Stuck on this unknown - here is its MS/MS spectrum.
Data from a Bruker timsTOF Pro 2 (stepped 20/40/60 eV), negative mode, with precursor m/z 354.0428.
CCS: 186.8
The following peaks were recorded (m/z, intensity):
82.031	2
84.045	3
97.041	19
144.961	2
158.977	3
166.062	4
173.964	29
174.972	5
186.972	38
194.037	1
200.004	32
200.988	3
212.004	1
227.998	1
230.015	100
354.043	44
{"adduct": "[M-H]-", "fragments": "230.015 C10H10Cl2NO-; 200.004 C9H8Cl2N-; 186.972 C8H5Cl2O-; 174.972 C7H5Cl2O-; 97.041 C4H5N2O-", "formula": "C15H15Cl2N3O3", "groups": "urea, benzene ring, morpholine, aryl chloride", "name": "2-(3,4-dichlorophenyl)-N-(5-methyl-1,2-oxazol-3-yl)morpholine-4-carboxamide", "smiles": "Cc1cc(NC(=O)N2CCOC(c3ccc(Cl)c(Cl)c3)C2)no1"}
